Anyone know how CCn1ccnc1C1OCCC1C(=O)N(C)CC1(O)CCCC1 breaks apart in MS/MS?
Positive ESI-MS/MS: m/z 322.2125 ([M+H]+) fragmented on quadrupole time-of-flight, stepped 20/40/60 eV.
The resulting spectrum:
MZ: 322.214 304.203 211.109 208.134 193.098 175.088 167.119 125.072 123.056 121.077 112.113 97.031
I: 74 89 40 40 100 8 10 17 7 6 7 18
CCS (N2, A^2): 174.3
